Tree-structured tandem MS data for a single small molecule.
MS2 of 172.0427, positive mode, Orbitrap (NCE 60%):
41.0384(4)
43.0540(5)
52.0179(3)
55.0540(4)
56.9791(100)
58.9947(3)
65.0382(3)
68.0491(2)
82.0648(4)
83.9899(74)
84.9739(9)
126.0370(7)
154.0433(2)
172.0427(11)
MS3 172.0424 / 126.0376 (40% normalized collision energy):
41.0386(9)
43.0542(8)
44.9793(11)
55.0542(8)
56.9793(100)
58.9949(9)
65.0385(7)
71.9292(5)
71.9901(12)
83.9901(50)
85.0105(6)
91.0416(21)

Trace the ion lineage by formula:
C7H10NO2S+, minus CH2O2 gives C6H8NS+
Question: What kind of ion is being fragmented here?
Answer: [M+H]+
Question: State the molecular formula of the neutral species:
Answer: C7H9NO2S
Question: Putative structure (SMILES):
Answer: CC(C)c1nc(C(=O)O)cs1
